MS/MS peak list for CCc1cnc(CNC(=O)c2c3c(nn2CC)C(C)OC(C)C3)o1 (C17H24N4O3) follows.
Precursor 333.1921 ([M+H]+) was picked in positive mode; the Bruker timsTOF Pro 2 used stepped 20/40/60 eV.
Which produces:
[163.0873,100] / [207.1138,86] / [135.0558,83] / [315.1821,47] / [189.1031,43] / [333.1922,37] / [110.0604,26] / [179.0822,15] / [67.0180,10] / [80.0497,10] / [77.0386,7] / [107.0607,5]
